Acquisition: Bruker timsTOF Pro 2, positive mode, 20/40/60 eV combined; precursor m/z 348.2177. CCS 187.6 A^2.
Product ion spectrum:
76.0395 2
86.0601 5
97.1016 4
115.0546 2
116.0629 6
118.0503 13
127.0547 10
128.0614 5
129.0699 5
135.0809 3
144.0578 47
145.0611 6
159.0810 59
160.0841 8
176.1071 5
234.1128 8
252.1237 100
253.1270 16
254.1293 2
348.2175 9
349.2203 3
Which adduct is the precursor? [M+H]+
Formula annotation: C20H29NO4
Top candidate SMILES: c1ccc(C2CC(O)CN2C(=O)COC2CCC(C)CC2)cc1OC
